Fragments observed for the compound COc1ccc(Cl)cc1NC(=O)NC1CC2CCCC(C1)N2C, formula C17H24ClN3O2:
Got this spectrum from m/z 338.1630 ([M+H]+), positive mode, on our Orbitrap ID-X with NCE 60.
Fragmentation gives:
70.0648,55
79.0539,56
81.0695,33
82.0648,14
96.0805,13
97.0883,11
138.1275,44
181.1336,100
